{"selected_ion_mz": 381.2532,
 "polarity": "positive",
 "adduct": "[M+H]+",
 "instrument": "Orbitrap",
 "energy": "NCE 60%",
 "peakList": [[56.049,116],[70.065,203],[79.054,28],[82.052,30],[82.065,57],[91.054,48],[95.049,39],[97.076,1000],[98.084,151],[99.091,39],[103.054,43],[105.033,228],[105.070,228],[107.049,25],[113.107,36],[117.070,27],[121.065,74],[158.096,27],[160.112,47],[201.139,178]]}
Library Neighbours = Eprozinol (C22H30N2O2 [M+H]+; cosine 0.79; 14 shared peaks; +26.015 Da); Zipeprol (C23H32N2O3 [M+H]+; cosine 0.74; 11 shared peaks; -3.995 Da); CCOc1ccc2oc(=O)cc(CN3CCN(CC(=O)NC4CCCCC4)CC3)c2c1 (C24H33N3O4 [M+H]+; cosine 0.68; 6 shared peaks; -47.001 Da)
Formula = C24H32N2O2
Fragments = 201.139 C13H17N2+; 121.065 C8H9O+; 105.070 C8H9+; 105.033 C7H5O+; 98.084 C5H10N2+; 97.076 C5H9N2+; 70.065 C4H8N+; 56.049 C3H6N+
Rdbe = 10
Groups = ketone; tertiary amine; benzene ring; piperazine
Smiles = CCOC(CN1CCN(CC(C)C(=O)c2ccccc2)CC1)c1ccccc1
Name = Eprazinone
